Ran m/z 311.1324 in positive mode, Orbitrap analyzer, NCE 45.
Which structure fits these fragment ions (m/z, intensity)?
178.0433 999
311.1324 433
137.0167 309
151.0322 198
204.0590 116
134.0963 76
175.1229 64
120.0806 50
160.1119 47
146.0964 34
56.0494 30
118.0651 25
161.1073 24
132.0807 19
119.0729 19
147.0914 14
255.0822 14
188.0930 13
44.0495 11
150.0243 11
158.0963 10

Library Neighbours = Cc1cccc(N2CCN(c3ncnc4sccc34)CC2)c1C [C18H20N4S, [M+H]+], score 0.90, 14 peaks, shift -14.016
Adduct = [M+H]+
Neutral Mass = 310.1252
Formula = C17H18N4S
Fragments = 204.0590 C10H10N3S+, 178.0433 C8H8N3S+, 175.1229 C11H15N2+, 137.0167 C6H5N2S+, 134.0963 C9H12N+
Smiles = c1ccc(N2CCN(c3ncnc4ccsc34)CC2)cc1C
